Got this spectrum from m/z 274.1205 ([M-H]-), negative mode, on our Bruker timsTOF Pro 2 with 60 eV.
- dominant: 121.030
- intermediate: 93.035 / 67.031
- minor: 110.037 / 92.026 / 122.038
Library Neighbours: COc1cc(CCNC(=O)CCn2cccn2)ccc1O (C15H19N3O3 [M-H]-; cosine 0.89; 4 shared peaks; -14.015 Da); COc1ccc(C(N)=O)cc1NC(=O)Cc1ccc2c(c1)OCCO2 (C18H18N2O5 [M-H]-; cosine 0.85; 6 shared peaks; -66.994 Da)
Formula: C14H17N3O3
Fragments: 121.030 C7H5O2-, 93.035 C6H5O-, 67.031 C3H3N2-
Groups: amide, methoxy, benzene ring, pyrazole
Smiles: COc1ccc(CCNC(=O)c2cc[nH]n2)cc1OC
